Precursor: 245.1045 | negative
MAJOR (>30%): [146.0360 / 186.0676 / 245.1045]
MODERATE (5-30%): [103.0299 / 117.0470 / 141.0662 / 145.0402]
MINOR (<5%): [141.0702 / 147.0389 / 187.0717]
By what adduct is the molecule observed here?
[M-H]-
Mass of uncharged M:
246.1117
Deduce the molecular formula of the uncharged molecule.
C12H14N4O2
For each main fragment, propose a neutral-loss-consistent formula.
186.0676 C10H8N3O-, 146.0360 C7H4N3O-, 141.0662 C6H9N2O2-, 103.0299 C6H3N2-
SMILES:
CC(C)(CC(N)=O)NC(=O)c1ccc(C#N)cn1
Instrument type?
Bruker timsTOF Pro 2
CE:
20 eV
Collision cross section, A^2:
156.7
